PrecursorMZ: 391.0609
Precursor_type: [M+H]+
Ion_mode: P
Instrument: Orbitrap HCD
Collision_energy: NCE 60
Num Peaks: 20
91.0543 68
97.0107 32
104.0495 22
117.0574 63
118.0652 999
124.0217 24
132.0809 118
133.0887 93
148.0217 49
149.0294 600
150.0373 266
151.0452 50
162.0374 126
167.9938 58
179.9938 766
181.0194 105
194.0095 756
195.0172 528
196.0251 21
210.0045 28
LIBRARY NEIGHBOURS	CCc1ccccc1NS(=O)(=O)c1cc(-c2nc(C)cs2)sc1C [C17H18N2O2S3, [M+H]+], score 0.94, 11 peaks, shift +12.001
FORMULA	C18H18N2O2S3
DIAGNOSTIC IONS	91.0543 = benzyl/tropylium
RDBE	11
GROUPS	aniline nitrogen; sulfonamide; benzene ring; thiophene; thiazole
SMILES	c1ccc2c(c1)CC(C)N2S(=O)(=O)c1cc(-c2nc(C)cs2)sc1C
